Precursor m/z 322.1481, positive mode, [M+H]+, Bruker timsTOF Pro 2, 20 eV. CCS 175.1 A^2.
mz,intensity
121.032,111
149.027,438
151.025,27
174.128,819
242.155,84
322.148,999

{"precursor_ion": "C17H24NO3S+", "formula": "C17H23NO3S", "rdbe": "7", "smiles": "CS(=O)(=O)CCCC(=O)N1CC2(CCCC2)c2ccccc21"}
